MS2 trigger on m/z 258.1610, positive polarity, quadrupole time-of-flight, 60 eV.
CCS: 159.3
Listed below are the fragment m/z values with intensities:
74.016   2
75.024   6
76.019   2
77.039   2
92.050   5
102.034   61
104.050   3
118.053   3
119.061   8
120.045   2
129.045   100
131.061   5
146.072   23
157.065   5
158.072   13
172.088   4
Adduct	[M+H]+
Neutral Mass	257.1528
Precursor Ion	C15H20N3O+
Fragments	172.088 C10H10N3+, 158.072 C9H8N3+, 146.072 C8H8N3+, 131.061 C8H7N2+, 129.045 C8H5N2+
Diagnostic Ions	77.039 = phenyl
Formula	C15H19N3O
Rdbe	8
Groups	benzene ring; pyrimidine
Smiles	c1ccc2c(NCCCC3CCOC3)ncnc2c1
Name	N-[3-(oxolan-3-yl)propyl]quinazolin-4-amine
